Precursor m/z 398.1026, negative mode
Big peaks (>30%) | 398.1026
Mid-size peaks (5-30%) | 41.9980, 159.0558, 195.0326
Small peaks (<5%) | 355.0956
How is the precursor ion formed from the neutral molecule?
[M-H]-
Give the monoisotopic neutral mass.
399.1098
Possible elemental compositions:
C19H18ClN5O3 (+0.1 ppm), C16H27ClFNO3S2 (-1.5 ppm), C10H22F4N5O3PS (-4.6 ppm); 82 CHNOPSFCl formulas within 5 ppm
What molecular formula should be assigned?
C19H18ClN5O3
Telltale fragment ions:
41.9980 = cyanate
Which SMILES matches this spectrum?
NC(=O)N1CCc2cc(NC(=O)c3cc(N4CCNC4=O)ccc3Cl)ccc21
Instrument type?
Orbitrap ID-X
CE:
20% (normalized)
